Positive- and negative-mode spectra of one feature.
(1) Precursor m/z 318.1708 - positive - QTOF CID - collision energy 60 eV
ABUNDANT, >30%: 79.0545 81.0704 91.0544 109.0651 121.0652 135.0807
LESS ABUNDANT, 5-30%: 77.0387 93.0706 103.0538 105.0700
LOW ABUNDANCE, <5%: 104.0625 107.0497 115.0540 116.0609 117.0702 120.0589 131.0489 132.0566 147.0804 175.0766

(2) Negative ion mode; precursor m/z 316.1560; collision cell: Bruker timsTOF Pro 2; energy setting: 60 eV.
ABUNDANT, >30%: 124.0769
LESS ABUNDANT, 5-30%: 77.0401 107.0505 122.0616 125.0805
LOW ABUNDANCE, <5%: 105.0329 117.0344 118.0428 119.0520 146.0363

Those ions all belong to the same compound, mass 317.1635 from 318.1708 as [M+H]+; 317.1633 from 316.1560 as [M-H]-.
1. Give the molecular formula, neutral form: C18H23NO4
2. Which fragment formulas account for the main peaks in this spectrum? from the [M+H]+ precursor, 121.0652 C8H9O+, 109.0651 C7H9O+, 91.0544 C7H7+, 81.0704 C6H9+, 79.0545 C6H7+
3. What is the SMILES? COc1ccccc1CC(CNC(=O)C1C2CCCC21)C(=O)O
